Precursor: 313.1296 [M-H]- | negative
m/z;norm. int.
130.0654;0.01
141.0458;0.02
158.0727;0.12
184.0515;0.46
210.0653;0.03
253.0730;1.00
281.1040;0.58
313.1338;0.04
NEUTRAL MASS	314.1379
FORMULA	C16H18N4O3
FRAGMENTS	281.1040 C15H13N4O2-; 253.0730 C13H9N4O2-; 184.0515 C10H6N3O-
NEUTRAL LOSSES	CH4O (methanol) to 281.1040
SMILES	c1(-c2ccc(NC(=O)C3CCCN3C(=O)OC)cc2)cc[nH]n1
INSTRUMENT	Bruker timsTOF Pro 2
COLLISION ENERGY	stepped 20/40/60 eV
CCS	192.8
